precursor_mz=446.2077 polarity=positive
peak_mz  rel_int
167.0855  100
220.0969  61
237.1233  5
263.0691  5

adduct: [M+H]+
neutral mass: 445.2002
formula: C26H27N3O4
fragments: 237.1233 C12H17N2O3+, 220.0969 C12H14NO3+, 167.0855 C13H11+
rdbe: 15
groups: lactam, methoxy, urea, benzene ring
smiles: C(=O)(NC1CC(=O)N(c2ccc(OC)c(OC)c2)C1)NC(c1ccccc1)c1ccccc1
instrument: Orbitrap ID-X
collision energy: NCE 30
